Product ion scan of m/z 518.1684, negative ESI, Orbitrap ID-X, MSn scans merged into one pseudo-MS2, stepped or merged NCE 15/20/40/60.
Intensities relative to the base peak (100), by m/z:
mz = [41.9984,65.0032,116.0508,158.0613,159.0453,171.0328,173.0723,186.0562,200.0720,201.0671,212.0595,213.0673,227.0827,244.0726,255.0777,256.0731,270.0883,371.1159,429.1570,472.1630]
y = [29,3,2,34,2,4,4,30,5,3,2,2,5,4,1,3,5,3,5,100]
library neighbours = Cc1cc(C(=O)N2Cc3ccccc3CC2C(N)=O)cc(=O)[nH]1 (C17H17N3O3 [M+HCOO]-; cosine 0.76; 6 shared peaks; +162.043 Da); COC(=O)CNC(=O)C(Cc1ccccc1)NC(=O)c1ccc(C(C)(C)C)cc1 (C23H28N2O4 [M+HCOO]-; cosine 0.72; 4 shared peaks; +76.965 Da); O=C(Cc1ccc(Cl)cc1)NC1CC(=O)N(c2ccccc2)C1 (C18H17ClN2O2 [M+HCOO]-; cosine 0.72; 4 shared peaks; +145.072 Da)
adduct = [M+HCOO]-
neutral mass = 473.1699
candidate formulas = C24H31Cl2F2NO2 (+0.4 ppm), C25H23N5O5 (+0.6 ppm), C19H30F3NO7S (+1.5 ppm), C23H28N3O6P (-2.9 ppm), C22H29F2NO6S (+3.9 ppm); 130 CHNOPSFCl formulas within 5 ppm
formula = C25H23N5O5
fragments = 472.1630 C25H22N5O5-, 227.0827 C13H11N2O2-, 186.0562 C11H8NO2-, 158.0613 C10H8NO-, 41.9984 CNO-
smiles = Cc1cc(-c2cc(C(=O)NCc3cccc(C4(C)NC(=O)NC4=O)c3)c3c(C)noc3n2)c(C)o1
